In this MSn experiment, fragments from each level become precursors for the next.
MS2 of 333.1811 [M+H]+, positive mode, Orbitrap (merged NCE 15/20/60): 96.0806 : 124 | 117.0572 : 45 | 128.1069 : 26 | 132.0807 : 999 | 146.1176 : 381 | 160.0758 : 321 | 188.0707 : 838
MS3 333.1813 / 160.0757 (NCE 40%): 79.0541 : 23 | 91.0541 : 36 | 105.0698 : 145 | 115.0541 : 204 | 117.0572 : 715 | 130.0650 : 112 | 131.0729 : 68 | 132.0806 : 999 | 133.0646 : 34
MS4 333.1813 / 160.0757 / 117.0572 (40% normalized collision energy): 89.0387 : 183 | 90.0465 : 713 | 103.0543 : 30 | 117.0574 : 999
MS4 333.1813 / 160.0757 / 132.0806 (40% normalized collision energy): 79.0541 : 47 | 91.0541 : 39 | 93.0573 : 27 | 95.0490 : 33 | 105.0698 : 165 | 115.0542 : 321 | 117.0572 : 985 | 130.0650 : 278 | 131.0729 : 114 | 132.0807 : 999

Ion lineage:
C18H25N2O4+, minus C8H15NO3 gives C10H10NO+, minus C2H3O gives C8H7N+
C18H25N2O4+, minus C8H15NO3 gives C10H10NO+, minus CO gives C9H10N+
1. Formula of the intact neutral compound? C18H24N2O4
2. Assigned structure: C1Cc2ccccc2N(CC(=O)N2CCC(O)(COC)CC2)C1=O
